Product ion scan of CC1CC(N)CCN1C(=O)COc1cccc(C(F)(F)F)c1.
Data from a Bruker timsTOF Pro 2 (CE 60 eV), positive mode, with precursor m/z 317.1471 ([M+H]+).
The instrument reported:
strong (>30%): 145.026 [C7H4F3+]
medium (5-30%): 127.036 173.033
weak (<5%): 95.030 96.081 [C6H10N+] 98.097 [C6H12N+] 147.042 [C7H6F3+] 175.037 [C8H6F3O+]
CCS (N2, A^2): 166.8
